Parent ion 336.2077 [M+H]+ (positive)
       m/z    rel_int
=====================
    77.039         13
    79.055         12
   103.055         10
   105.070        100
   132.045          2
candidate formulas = C21H25N3O (+2.0 ppm), C20H30ClNO (-3.5 ppm), C17H31ClFNO2 (-6.9 ppm); 19 CHNOPSFCl formulas within 10 ppm
formula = C21H25N3O
fragments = 105.070 C8H9+; 103.055 C8H7+; 79.055 C6H7+; 77.039 C6H5+
diagnostic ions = 77.039 = phenyl
groups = tertiary amine; benzene ring
smiles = c12ccccc1oc(CN1CCCN(Cc3ccccc3C)CC1)n2
name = 2-({4-[(2-methylphenyl)methyl]-1,4-diazepan-1-yl}methyl)-1,3-benzoxazole
instrument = Bruker timsTOF Pro 2
collision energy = 60 eV
ccs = 179.8
